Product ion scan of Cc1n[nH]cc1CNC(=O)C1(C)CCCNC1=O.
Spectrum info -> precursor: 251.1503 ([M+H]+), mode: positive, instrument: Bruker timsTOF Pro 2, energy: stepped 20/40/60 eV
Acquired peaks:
MINOR, 0-5% at m/z 68.0503 [C4H6N+], 83.0624.
MODERATE, 5-30% at m/z 84.0815 [C5H10N+], 112.0766 [C6H10NO+], 140.0705 [C7H10NO2+], 157.0975 [C7H13N2O2+], 169.0981 [C8H13N2O2+].
MAJOR, 30-100% at m/z 95.0612 [C5H7N2+].
